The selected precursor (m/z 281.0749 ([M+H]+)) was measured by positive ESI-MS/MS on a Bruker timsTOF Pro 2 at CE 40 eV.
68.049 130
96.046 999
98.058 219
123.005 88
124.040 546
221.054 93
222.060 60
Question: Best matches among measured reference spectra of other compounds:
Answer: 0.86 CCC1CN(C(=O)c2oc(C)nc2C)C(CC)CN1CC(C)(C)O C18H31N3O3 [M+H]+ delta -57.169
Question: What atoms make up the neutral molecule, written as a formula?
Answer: C10H11F3N2O4
Question: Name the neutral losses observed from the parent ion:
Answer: C2H4O2 (acetic acid) to 221.054
Question: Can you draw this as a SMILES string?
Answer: Cc1nc(C)c(C(=O)NC(CC(=O)O)C(F)(F)F)o1
